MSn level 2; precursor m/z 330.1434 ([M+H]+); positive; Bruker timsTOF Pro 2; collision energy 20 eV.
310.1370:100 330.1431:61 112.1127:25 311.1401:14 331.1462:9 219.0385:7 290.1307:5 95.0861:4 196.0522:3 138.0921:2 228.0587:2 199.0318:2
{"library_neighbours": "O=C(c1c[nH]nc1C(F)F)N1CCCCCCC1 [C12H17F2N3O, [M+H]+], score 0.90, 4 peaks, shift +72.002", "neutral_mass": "329.1351", "candidate_formulas": "C8H18F3N9S (+1.0 ppm), C9H23N5O6S (-2.4 ppm), C15H18F3N3O2 (+3.1 ppm), C13H26F2NO2PS (-8.7 ppm); 48 CHNOPSFCl formulas within 10 ppm", "formula": "C15H18F3N3O2", "fragments": "310.1370 C15H18F2N3O2+; 219.0385 C8H6F3N2O2+; 112.1127 C7H14N+", "neutral_losses": "FH (hydrogen fluoride) to 310.1370", "smiles": "COc1ccc(NC(=O)N2CCC(C3CC3)C2)c(C(F)(F)F)n1"}
